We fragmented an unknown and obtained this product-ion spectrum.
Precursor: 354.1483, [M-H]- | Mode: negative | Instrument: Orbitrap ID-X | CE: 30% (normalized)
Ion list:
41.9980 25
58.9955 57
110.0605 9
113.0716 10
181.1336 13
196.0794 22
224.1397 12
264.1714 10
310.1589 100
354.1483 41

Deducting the [M-H]- adduct from the precursor gives 354.1483 + 1.0073 = 355.1556 Da.
Within 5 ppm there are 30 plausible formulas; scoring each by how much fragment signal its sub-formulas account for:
C10H26N7O3PS +0.1 ppm, 100%
C11H26ClN7O2S -0.4 ppm, 100%
C16H25N3O4S -2.8 ppm, 100%
C14H19F2N7O2 -3.5 ppm, 66%
C15H23FN5O2P -5.0 ppm, 70%
Tie-break: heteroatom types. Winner C16H25N3O4S (-2.8 ppm, RDBE 6); runner-up C10H26N7O3PS needs more element kinds.
Key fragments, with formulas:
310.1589 C15H24N3O2S-, loss of carbon dioxide (CO2)
264.1714 C14H22N3O2-, loss of C2H2O2S
224.1397 C11H18N3O2-, loss of C5H6O2S
196.0794 C10H14NOS-, loss of C6H10N2O3
181.1336 C10H17N2O-, loss of C6H7NO3S
113.0716 C5H9N2O-, loss of C11H15NO3S
110.0605 C6H8NO-, loss of C10H16N2O3S
58.9955 C2H3S-, loss of C14H21N3O4
41.9980 CNO-, loss of C15H24N2O3S; cyanate
These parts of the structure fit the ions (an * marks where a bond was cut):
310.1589 *C1CC(NC(=O)C2CCN(C(=O)N3CCCC3)CC2)CS1
264.1714 *CC(C*)NC(=O)C1CCN(C(=O)N2CCCC2)CC1
224.1397 *NC(=O)C1CCN(C(=O)N2CCCC2)CC1
181.1336 *C1CCN(C(=O)N2CCCC2)CC1
With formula C16H25N3O4S, the structure that explains the spectrum is N1(C(=O)N2CCC(C(=O)NC3CSC(C(=O)O)C3)CC2)CCCC1.
The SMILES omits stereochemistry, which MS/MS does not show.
